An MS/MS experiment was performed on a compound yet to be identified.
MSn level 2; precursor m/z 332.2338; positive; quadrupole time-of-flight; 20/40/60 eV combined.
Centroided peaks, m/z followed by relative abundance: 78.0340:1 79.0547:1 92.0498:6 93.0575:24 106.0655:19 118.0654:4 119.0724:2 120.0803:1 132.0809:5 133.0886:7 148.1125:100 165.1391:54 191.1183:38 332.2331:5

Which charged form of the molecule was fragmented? [M+H]+
The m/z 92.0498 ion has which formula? C6H6N+
What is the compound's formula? C19H29N3O2
Sum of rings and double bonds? 7
Connectivity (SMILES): C1CC1C1CC(NC(=O)NC(CC(C)C)c2ccccn2)CCO1
